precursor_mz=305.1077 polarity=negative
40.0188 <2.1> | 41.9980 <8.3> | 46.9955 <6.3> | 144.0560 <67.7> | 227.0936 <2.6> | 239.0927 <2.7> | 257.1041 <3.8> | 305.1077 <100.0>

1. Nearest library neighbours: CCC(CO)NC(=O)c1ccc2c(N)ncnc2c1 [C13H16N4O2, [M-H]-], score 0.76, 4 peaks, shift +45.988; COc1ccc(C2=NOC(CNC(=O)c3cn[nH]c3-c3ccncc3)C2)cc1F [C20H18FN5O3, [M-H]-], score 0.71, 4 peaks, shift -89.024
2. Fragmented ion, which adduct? [M-H]-
3. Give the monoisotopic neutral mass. 306.1150
4. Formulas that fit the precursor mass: C14H18N4O2S (-0.2 ppm), C12H12F2N8 (-1.1 ppm), C15H24Cl2O2 (-1.2 ppm); 22 CHNOPSFCl formulas within 5 ppm
5. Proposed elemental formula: C14H18N4O2S
6. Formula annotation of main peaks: 257.1041 C13H13N4O2-; 144.0560 C8H6N3-; 46.9955 CH3S-; 41.9980 CNO-
7. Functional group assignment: amide, alcohol, thioether, pyridine, pyrazole
8. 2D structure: CSCCC(CO)NC(=O)c1cc(-c2ccccn2)n[nH]1
9. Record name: N-)1-hydroxy-4-(methylsulfanyl)butan-2-yl(-3-(pyridin-2-yl)-1H-pyrazole-5-carboxamide
10. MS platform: Orbitrap ID-X
11. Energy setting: NCE 20/45/60 merged
